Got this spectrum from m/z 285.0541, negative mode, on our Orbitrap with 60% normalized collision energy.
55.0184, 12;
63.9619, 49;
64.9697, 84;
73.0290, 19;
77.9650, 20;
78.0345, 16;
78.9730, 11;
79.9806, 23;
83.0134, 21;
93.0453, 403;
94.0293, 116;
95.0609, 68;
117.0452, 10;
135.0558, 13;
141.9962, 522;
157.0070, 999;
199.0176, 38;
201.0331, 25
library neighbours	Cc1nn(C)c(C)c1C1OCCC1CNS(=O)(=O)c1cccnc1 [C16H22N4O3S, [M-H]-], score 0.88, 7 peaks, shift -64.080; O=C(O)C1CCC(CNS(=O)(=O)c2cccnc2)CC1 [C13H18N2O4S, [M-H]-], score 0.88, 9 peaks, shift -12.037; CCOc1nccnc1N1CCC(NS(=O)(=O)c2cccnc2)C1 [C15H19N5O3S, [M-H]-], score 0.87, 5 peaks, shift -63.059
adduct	[M-H]-
neutral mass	286.0623
candidate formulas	C14H19ClS2 (-1.0 ppm), C9H16FO7P (-1.4 ppm), C11H14N2O5S (-3.4 ppm); 26 CHNOPSFCl formulas within 5 ppm
formula	C11H14N2O5S
fragments	157.0070 C5H5N2O2S-; 141.9962 C5H4NO2S-; 94.0293 C5H4NO-; 64.9697 HO2S-; 63.9619 O2S-
rdbe	6
smiles	O=C(O)CC1CN(S(=O)(=O)c2cccnc2)CCO1
